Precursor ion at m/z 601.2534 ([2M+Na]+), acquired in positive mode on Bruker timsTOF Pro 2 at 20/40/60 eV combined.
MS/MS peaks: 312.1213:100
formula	C16H19NO4
fragments	312.1213 C16H19NNaO4+
